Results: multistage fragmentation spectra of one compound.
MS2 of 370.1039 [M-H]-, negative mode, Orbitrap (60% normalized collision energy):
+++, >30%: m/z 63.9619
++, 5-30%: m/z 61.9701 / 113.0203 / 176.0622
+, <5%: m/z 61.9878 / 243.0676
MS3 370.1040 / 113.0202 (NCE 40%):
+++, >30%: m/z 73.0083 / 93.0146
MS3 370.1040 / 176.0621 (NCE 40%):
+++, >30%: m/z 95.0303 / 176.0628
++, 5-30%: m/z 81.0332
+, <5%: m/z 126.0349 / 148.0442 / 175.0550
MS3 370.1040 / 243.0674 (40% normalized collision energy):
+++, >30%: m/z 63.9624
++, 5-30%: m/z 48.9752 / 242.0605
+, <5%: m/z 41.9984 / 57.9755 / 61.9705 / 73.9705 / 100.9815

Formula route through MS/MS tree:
C16H18F2N3O3S-, minus C10H15N3O3S gives C6H3F2-
Neutral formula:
C16H19F2N3O3S
Report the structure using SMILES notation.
O=S(=O)(Cc1cc(F)ccc1F)Nc1cnn(CC2CCCCO2)c1
